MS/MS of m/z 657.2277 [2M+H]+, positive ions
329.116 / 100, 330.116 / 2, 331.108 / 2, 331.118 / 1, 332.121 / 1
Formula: C14H20N2O5S
Instrument: Bruker timsTOF Pro 2
Collision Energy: 20 eV
Ccs: 233.1
